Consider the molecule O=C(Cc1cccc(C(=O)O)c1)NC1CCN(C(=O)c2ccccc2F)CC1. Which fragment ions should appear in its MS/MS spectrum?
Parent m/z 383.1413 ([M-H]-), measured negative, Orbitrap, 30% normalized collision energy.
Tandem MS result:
{"mzs": [91.0547, 117.0341, 135.0445, 201.1025, 319.1446, 339.1511, 383.1409],
 "intensities": [81, 6, 100, 6, 4, 3, 22]}
